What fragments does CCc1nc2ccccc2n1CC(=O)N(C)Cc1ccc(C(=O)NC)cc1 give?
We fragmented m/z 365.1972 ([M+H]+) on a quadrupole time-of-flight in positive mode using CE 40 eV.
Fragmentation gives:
m/z:
120.0815; 146.0608; 147.0927; 148.0768; 159.0926; 160.1000; 187.0871; 188.0741; 219.1137; 306.1612; 334.1563; 365.1987
rel. int.:
48; 23; 16; 100; 44; 30; 22; 22; 36; 27; 70; 78
assignment:
C8H10N+; C9H8NO+; C9H11N2+; C9H10NO+; C10H11N2+; C10H12N2+; C11H11N2O+; -; C12H15N2O2+; C19H20N3O+; C20H20N3O2+; C21H25N4O2+
Collision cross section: 182.7
